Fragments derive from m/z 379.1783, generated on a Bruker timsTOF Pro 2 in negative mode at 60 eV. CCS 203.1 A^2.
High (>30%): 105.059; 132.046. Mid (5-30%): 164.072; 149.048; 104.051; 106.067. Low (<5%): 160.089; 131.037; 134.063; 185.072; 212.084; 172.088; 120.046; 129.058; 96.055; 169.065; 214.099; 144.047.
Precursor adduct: [M-H]-. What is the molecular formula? C21H24N4O3. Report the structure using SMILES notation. COC(=O)c1cccc(NC(=O)CCc2c(C)nc3cc(C)nn3c2C)c1C.
